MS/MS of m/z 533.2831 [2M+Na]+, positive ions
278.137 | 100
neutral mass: 255.1471
formula: C13H21NO4
fragments: 278.137 C13H21NNaO4+
rdbe: 4
instrument: Bruker timsTOF Pro 2
collision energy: 40 eV
ccs: 214.8
